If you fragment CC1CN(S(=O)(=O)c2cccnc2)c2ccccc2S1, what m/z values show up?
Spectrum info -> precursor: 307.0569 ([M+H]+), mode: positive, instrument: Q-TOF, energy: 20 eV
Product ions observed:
79.0414[0.05] 131.0728[0.04] 144.0118[1.00]
146.0091[0.06] 149.0295[0.03] 164.0534[0.87]
165.0609[0.72] 166.0488[0.04] 167.0565[0.04]
307.0576[0.91]
CCS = 164.1
